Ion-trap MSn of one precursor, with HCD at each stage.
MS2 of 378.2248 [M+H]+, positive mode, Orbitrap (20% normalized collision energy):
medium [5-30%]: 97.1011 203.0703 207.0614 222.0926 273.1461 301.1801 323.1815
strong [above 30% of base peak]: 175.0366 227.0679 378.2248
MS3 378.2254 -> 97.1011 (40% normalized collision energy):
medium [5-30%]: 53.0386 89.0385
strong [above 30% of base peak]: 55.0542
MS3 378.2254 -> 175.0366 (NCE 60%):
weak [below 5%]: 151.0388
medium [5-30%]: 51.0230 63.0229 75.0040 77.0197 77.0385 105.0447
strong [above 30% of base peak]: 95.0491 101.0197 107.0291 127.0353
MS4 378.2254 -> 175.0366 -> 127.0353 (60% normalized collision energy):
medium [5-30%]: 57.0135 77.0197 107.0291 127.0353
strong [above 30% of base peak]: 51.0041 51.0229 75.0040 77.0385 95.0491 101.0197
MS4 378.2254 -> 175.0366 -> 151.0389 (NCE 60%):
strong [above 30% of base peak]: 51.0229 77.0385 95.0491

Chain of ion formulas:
C19H31F3NO3+ -(C12H18F3NO3)-> C7H13+
C19H31F3NO3+ -(C11H25NO2)-> C8H6F3O+ -(CHFO)-> C7H5F2+
What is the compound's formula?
C19H30F3NO3
Deduced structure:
C(CCCCC)COc1ccc(CCC(N)(CO)CO)cc1C(F)(F)F
Identified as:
Amiselimod
